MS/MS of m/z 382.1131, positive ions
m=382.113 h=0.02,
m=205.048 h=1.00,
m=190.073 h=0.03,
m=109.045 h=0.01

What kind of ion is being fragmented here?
[M+H]+
Computed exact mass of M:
381.1049
Molecular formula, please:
C16H14F3N5O3
Any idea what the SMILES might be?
COc1cccc(OC(F)(F)F)c1CNC(=O)c1ccnc2c1nnn2C
Proposed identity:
N-{[2-methoxy-6-(trifluoromethoxy)phenyl]methyl}-3-methyl-3H-[1,2,3]triazolo[4,5-b]pyridine-7-carboxamide
Instrument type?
Bruker timsTOF Pro 2
Which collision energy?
20 eV
Collision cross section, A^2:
180.8
